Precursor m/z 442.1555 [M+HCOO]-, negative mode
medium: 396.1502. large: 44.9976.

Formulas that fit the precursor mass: C20H23N5O2S (+0.1 ppm), C12H24F5N5O2S (+0.5 ppm), C21H29Cl2NO2 (-0.6 ppm); 53 CHNOPSFCl formulas within 5 ppm. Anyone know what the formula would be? C20H23N5O2S. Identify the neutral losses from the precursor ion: CH2O2 (formic acid from the adduct) to 396.1502. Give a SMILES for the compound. Cn1nc(C2CCCN(C(=O)NCc3cccs3)C2)n(-c2ccccc2)c1=O. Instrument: Orbitrap ID-X. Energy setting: 15% (normalized).
